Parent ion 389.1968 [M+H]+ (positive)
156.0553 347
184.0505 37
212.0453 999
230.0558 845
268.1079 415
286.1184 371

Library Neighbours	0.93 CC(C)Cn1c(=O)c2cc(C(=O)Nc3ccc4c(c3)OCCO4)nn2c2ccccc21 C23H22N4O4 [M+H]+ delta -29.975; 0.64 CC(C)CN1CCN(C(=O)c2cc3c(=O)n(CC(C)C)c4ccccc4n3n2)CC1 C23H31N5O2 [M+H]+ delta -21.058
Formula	C23H24N4O2
Precursor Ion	C23H25N4O2+
Smiles	CCN(C(=O)c1cc2c(=O)n(CC(C)C)c3ccccc3n2n1)c1ccccc1
Name	N-ETHYL-5-(2-METHYLPROPYL)-4-OXO-N-PHENYL-4H,5H-PYRAZOLO[1,5-A]QUINOXALINE-2-CARBOXAMIDE
Instrument	Orbitrap ID-X
Collision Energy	NCE 60%
